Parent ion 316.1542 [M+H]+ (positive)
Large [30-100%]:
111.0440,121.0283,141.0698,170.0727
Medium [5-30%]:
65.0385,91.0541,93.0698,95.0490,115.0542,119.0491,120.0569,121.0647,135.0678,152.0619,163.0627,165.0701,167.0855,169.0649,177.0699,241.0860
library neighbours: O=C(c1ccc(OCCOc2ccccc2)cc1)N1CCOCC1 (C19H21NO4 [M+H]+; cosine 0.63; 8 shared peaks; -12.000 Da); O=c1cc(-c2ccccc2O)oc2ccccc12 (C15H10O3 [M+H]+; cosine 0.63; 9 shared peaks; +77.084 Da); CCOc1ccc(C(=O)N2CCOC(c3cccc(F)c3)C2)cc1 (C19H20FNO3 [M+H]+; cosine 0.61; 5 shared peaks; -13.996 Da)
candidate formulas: C18H21NO4 (-0.4 ppm), C8H19F2N7O4 (+0.8 ppm), C13H24F3NO2S (-3.4 ppm); 18 CHNOPSFCl formulas within 5 ppm
formula: C18H21NO4
precursor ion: C18H22NO4+
groups: amide, methoxy, benzene ring
smiles: COCCNC(=O)c1cccc(OCCOc2ccccc2)c1
instrument: Orbitrap ID-X
collision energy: 60% (normalized)
